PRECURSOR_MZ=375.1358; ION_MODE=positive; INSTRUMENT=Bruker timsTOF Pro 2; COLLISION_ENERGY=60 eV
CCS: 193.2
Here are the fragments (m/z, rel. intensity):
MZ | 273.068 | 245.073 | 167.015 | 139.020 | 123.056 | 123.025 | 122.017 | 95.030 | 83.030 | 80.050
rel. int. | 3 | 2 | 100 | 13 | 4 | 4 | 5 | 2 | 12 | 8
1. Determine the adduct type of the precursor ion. [M+H]+
2. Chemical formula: C19H19FN2O5
3. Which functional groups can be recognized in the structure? carboxylic acid; amide; benzene ring; pyridine; aryl fluoride
4. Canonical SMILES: O=C(O)c1ccc(C(=O)NCc2ccnc(OC3CCOCC3)c2)c(F)c1
